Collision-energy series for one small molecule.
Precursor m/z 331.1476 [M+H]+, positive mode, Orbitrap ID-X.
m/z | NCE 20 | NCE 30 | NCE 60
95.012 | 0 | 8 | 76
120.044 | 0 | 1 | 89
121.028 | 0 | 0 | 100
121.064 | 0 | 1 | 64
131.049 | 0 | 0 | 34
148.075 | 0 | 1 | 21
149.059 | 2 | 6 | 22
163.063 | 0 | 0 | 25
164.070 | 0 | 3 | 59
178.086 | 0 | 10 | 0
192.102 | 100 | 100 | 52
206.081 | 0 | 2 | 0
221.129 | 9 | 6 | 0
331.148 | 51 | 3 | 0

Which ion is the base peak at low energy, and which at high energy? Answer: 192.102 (C11H14NO2+) and 121.028 (C7H5O2+), respectively.
{"fragments": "192.102 C11H14NO2+; 164.070 C9H10NO2+; 163.063 C9H9NO2+; 149.059 C9H9O2+; 148.075 C9H10NO+; 131.049 C9H7O+; 121.064 C8H9O+; 121.028 C7H5O2+", "formula": "C18H22N2O2S", "smiles": "CCOc1ccccc1C(=O)NCCN1CCc2sccc2C1"}
